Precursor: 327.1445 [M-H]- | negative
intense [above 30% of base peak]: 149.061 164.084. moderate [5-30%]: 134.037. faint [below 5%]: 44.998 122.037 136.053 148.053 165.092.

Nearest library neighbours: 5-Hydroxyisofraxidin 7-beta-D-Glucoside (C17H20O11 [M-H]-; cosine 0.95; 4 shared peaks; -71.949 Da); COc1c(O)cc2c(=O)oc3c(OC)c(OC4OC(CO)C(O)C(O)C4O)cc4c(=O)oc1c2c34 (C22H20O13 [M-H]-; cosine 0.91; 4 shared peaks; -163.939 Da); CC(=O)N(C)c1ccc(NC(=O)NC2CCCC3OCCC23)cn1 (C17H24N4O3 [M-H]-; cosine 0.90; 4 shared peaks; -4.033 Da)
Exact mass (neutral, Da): 328.1522
What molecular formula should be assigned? C16H24O7
Predicted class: Carbohydrates and carbohydrate conjugates
From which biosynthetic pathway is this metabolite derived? Terpenoids > Monoterpenoids > Menthane monoterpenoids
Which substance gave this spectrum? Zataroside B
Please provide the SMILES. Cc1cc(O)c(C(C)C)cc1OC1OC(CO)C(O)C(O)C1O
Occurrence, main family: Lamiaceae
Instrument: Orbitrap ID-X
Energy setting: 60% (normalized)
